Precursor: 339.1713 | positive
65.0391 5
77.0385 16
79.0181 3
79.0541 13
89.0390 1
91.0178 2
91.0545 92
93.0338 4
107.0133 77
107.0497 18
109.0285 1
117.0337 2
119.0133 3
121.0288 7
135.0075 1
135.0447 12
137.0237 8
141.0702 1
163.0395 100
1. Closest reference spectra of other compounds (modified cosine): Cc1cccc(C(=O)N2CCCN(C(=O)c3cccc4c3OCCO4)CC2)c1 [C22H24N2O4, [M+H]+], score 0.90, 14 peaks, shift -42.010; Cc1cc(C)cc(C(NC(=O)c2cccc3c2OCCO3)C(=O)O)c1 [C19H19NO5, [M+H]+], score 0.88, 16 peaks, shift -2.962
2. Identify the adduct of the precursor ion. [M+H]+
3. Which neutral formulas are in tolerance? C20H22N2O3 (+2.9 ppm), C12H23F5N2O3 (+3.4 ppm), C16H28ClFO4 (-5.9 ppm); 45 CHNOPSFCl formulas within 10 ppm
4. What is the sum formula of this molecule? C20H22N2O3
5. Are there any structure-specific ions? 91.0545 = benzyl/tropylium; 77.0385 = phenyl
6. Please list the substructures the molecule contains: amide; tertiary amine; benzene ring; pyrrolidine
7. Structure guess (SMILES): c1cccc(CN2CCC(NC(=O)c3cccc4c3OCCO4)C2)c1
8. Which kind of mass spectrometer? Bruker timsTOF Pro 2
9. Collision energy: 60 eV
10. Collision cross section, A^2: 183.9
